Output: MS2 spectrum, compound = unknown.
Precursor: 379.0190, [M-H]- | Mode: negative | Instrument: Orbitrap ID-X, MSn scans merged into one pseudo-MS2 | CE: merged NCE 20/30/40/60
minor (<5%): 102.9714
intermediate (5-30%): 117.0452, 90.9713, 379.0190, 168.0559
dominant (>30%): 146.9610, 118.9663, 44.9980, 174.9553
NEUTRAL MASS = 380.0273
PRECURSOR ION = C18H12BrN4O-
FRAGMENTS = 168.0559 C10H6N3-
FORMULA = C18H13BrN4O
RDBE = 14
GROUPS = amide, nitrile, benzene ring, imidazole, aryl bromide
SMILES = Cc1cc(NC(=O)c2cn(-c3ccc(C#N)cc3)cn2)ccc1Br
